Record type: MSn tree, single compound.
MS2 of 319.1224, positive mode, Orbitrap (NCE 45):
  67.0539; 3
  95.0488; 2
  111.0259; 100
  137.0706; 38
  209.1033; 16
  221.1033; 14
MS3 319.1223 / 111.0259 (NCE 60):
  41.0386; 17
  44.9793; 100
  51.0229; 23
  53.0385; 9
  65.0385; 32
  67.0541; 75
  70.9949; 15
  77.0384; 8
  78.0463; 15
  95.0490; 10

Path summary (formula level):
C15H19N4O2S+, minus C9H12N4O2 gives C6H7S+
- Adduct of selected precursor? [M+H]+
- What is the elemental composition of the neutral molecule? C15H18N4O2S
- Structure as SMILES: O=C(NCCc1cccs1)c1cc(N2CCOCC2)ncn1
